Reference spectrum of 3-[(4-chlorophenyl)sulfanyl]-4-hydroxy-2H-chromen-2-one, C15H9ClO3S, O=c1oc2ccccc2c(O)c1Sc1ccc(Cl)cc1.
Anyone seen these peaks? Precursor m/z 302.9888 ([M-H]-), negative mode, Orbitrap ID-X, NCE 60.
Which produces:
Major (> 30 %): 142.9719 [C6H4ClS-], 149.0057 [C8H5OS-], 163.9929 [C8H4O2S-], 182.9667. Moderate (5–30 %): 108.0033 [C6H4S-], 147.9980 [C8H4OS-], 191.9877 [C9H4O3S-], 258.9978 [C14H8ClOS-]. Minor (≤ 5 %): 135.9981, 154.9719, 223.0212 [C14H7OS-], 302.9878 [C15H8ClO3S-].
